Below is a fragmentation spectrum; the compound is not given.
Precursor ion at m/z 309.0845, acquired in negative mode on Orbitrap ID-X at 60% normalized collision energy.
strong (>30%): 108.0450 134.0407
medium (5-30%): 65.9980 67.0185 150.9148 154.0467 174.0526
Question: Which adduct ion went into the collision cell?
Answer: [M-H]-
Question: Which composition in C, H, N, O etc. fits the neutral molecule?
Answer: C15H13F3N2O2
Question: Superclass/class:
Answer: Benzene and substituted derivatives / Trifluoromethylbenzenes
Question: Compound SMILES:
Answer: Cc1cc(NC(=O)C(C#N)=C(O)C2CC2)ccc1C(F)(F)F
Question: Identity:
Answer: Laflunimus
